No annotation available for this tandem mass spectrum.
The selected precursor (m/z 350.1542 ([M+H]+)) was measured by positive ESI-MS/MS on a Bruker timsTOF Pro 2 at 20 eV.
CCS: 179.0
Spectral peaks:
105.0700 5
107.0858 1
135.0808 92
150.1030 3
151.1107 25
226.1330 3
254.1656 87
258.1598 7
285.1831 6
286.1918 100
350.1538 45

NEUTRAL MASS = 349.1460
FORMULA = C17H23N3O3S
SMILES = COc1ccc(C)cc1CS(=O)(=O)Cc1nnc(C2CCC2)n1C
